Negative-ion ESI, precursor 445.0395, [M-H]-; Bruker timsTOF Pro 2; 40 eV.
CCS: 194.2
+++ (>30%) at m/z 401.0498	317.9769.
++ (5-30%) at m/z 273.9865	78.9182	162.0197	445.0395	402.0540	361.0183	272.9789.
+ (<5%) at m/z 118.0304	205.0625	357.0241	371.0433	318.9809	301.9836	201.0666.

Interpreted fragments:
401.0498 C19H18BrN2O3-; 273.9865 C13H9BrNO-; 78.9182 Br-
Any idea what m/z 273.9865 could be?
C13H9BrNO-
Which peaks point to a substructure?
78.9182 = bromide
Which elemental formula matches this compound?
C20H19BrN2O5
Functional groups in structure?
carboxylic acid, amide, benzene ring, morpholine, aryl bromide
SMILES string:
c1(C(=O)Nc2cccc(C(=O)N3CCOC(CC(=O)O)C3)c2)cccc(Br)c1
